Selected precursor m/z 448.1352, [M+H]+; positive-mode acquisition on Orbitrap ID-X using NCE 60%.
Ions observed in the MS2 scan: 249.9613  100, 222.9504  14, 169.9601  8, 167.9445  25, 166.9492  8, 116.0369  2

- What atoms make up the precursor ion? C20H27BrN5O2+
- Which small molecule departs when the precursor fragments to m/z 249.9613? C11H22N2O
- What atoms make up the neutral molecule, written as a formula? C20H26BrN5O2
- Structural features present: amide; benzene ring; piperidine; aryl bromide
- Deduced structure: CCCC(C)NC(=O)C1CCCN(C(=O)c2ccc(Br)cc2-n2cncn2)C1
